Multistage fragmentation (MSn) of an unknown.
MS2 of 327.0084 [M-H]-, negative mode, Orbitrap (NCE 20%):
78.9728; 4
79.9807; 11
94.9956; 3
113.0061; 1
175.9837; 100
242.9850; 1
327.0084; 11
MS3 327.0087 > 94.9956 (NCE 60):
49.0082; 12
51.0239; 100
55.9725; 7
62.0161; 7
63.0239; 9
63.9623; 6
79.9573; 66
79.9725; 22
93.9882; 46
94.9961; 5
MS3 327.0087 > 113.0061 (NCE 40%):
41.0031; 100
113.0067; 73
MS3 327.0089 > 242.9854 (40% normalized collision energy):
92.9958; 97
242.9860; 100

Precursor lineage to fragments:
C10H10F3N2O3S2- -(C5H7F3N2O3S)-> C5H3S-
Question: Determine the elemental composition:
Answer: C10H11F3N2O3S2
Question: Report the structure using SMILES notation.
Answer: NS(=O)(=O)c1ccc(CC(=O)NC2(C(F)(F)F)CC2)s1
